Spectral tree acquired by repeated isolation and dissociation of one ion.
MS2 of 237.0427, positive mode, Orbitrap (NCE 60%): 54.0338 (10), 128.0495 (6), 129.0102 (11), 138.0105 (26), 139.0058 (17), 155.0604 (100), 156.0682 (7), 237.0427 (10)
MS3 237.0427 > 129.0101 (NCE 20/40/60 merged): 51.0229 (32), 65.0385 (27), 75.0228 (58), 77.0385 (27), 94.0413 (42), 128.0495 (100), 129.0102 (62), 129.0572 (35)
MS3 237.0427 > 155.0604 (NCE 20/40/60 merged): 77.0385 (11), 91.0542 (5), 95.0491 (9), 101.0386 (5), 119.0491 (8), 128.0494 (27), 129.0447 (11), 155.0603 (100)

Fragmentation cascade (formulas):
C11H10ClN2O2+ -(CH3ClO2)-> C10H7N2+
adduct	[M+H]+
formula	C11H9ClN2O2
smiles	Cc1cn(-c2ccccc2Cl)nc1C(=O)O
